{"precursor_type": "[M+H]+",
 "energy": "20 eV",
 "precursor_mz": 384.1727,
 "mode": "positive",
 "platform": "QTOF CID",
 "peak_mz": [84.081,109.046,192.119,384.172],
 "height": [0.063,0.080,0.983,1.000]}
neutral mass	383.1645
precursor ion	C21H23FN3O3+
fragments	192.119 C12H15FN+; 109.046 C7H6F+; 84.081 C5H10N+
formula	C21H22FN3O3
groups	amide, lactam, tertiary amine, benzene ring, piperidine, aryl fluoride
smiles	O=C1COc2c(cccc2NC(=O)C2CCCCN2Cc2ccc(F)cc2)N1
